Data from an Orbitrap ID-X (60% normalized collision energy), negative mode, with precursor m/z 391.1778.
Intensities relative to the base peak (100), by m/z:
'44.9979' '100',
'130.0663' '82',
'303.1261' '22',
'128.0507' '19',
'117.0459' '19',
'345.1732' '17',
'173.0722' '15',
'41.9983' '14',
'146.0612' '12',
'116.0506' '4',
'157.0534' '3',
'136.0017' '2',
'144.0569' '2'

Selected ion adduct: [M+HCOO]-
Monoisotopic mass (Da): 346.1794
What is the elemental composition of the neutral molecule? C21H22N4O
Fragment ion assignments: 345.1732 C21H21N4O-, 303.1261 C18H15N4O-, 130.0663 C9H8N-, 128.0507 C9H6N-, 117.0459 C7H5N2-
Suggested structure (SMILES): CC(C)n1cnc2cc(CNC(=O)Cc3c[nH]c4ccccc34)ccc21
Substance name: 2-(1H-INDOL-3-YL)-N-{[1-(PROPAN-2-YL)-1H-1,3-BENZODIAZOL-5-YL]METHYL}ACETAMIDE
